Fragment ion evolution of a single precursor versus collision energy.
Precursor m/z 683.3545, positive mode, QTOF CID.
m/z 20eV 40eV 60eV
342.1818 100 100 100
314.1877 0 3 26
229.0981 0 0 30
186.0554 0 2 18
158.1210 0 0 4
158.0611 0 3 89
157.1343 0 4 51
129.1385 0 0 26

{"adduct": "[2M+H]+", "fragments": "342.1818 C19H24N3O3+, 314.1877 C18H24N3O2+, 229.0981 C13H13N2O2+, 186.0554 C11H8NO2+, 158.0611 C10H8NO+, 157.1343 C8H17N2O+, 129.1385 C7H17N2+", "formula": "C19H23N3O3", "smiles": "C(C(C)C)C1C(=O)NCCN1C(=O)Cc1cc2ccccc2c(=O)[nH]1"}
